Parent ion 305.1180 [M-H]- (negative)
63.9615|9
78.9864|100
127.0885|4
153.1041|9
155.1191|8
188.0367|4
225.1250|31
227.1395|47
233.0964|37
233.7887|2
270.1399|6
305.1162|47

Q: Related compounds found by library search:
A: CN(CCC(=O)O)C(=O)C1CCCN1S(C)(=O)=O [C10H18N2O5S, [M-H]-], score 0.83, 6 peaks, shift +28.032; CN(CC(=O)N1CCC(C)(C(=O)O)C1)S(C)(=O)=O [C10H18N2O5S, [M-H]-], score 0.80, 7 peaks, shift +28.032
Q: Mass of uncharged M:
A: 306.1249
Q: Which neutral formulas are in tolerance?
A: C20H18O3 (-1.0 ppm), C12H22N2O5S (+1.1 ppm), C15H19ClN4O (+1.8 ppm), C17H19FO4 (-4.8 ppm); 42 CHNOPSFCl formulas within 10 ppm
Q: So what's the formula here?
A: C12H22N2O5S
Q: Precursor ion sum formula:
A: C12H21N2O5S-
Q: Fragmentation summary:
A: 233.0964 C9H17N2O3S-, 227.1395 C11H19N2O3-, 225.1250 C11H17N2O3-, 155.1191 C8H15N2O-, 153.1041 C8H13N2O-, 127.0885 C6H11N2O-, 78.9864 CH3O2S-, 63.9615 O2S-
Q: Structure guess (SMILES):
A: CCN(CCC(=O)O)C(=O)C1CCCCN1S(C)(=O)=O
Q: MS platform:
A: Bruker timsTOF Pro 2
Q: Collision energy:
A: 20/40/60 eV combined
Q: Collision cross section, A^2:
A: 178.4
